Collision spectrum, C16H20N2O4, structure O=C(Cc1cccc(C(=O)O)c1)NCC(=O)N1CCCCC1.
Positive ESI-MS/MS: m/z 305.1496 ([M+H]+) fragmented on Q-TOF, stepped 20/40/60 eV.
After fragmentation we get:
77.0398 / 5 C6H5+, 84.0812 / 22 C5H10N+, 86.0967 / 100 C5H12N+, 89.0396 / 5 C7H5+, 91.0551 / 3 C7H7+, 126.0924 / 3 C7H12NO+, 135.0447 / 55 C8H7O2+, 143.1186 / 25 C7H15N2O+, 192.0663 / 7 C10H10NO3+, 220.0607 / 15 C11H10NO4+, 287.1393 / 13 C16H19N2O3+, 305.1509 / 3 C16H21N2O4+
CCS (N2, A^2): 174.4
